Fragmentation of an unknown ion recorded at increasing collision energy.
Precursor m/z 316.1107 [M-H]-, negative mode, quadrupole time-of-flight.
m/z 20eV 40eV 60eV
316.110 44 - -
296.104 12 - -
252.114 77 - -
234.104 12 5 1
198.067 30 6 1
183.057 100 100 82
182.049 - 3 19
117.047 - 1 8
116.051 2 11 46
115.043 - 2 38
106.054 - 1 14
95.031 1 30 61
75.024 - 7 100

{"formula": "C16H16FN3O3", "smiles": "O=C(O)c1cn[nH]c1C1CCCCN1C(=O)c1ccccc1F", "name": "5-[1-(2-fluorobenzoyl)piperidin-2-yl]-1H-pyrazole-4-carboxylic acid"}
